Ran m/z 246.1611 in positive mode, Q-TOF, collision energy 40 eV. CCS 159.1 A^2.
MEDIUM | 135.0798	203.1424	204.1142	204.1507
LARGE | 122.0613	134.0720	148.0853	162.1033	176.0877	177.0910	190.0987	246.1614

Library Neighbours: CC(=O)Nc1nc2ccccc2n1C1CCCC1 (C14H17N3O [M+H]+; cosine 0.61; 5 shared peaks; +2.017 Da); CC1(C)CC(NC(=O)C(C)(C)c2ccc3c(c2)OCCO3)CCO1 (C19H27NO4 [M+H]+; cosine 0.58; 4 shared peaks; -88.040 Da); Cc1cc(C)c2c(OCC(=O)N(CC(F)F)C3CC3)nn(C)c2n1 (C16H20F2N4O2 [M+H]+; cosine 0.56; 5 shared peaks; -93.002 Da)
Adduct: [M+H]+
Candidate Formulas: C11H20FN3O2 (-0.5 ppm), C12H24NO2P (-2.6 ppm), C13H24ClNO (-3.3 ppm), C14H19N3O (+4.1 ppm); 6 CHNOPSFCl formulas within 10 ppm
Formula: C14H19N3O
Groups: furan
Smiles: Cc1cc(-c2nnc3n2CC(C)(C)CC3)c(C)o1
